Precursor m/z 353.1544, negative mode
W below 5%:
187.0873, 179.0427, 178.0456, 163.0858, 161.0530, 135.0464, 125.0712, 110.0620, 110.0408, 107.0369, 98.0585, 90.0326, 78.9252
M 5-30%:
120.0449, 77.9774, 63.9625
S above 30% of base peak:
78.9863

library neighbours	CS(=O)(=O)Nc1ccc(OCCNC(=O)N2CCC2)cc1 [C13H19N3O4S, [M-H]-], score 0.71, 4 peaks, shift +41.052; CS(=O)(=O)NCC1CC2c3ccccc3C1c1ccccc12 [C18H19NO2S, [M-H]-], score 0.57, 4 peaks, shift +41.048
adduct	[M-H]-
formula	C17H26N2O4S
fragments	120.0449 C7H6NO-; 78.9863 CH3O2S-; 77.9774 CH2O2S-
smiles	COc1ccccc1N1CCC(NC(=O)CS(=O)(=O)C(C)(C)C)C1
instrument	Bruker timsTOF Pro 2
collision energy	60 eV
ccs	187.5
